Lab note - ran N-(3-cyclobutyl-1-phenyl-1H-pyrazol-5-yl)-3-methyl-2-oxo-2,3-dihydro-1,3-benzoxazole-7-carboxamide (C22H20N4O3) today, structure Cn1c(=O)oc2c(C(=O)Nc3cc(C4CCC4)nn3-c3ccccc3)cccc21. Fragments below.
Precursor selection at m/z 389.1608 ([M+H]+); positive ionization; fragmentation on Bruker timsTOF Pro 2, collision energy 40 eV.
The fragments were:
176.035 999; 361.131 834; 389.162 113; 187.088 100; 120.045 34; 335.114 23
